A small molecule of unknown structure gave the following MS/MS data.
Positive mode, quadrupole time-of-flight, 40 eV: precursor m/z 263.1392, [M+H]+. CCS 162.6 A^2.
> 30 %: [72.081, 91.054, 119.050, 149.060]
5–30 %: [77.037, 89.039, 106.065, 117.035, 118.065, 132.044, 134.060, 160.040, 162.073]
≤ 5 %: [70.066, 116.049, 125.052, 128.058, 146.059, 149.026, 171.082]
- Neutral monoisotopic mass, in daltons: 262.1317
- Empirical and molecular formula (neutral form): C14H18N2O3
- What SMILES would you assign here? COC(=O)c1cccc(CNC(=O)NC2CC2C)c1
